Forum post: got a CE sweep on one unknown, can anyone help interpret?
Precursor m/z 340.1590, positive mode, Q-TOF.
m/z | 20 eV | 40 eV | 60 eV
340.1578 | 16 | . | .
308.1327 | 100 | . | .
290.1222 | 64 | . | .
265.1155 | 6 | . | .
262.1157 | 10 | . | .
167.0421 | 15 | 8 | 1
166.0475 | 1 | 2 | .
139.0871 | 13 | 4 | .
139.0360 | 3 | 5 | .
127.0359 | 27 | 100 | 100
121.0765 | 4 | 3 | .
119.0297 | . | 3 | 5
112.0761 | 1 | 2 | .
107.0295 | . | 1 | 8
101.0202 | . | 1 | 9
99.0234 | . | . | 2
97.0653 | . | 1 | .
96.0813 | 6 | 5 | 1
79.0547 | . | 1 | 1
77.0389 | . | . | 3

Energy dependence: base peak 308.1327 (C14H16F2N5O+) at low CE -> 127.0359 (C7H5F2+) at high CE.
1. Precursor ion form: [M+H]+
2. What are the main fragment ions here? 308.1327 C14H16F2N5O+, 290.1222 C14H14F2N5+, 127.0359 C7H5F2+
3. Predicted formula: C15H19F2N5O2
4. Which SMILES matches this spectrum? COC1(CO)CCN(c2nnnn2Cc2cc(F)ccc2F)CC1
5. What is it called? (1-{1-[(2,5-difluorophenyl)methyl]-1H-1,2,3,4-tetrazol-5-yl}-4-methoxypiperidin-4-yl)methanol
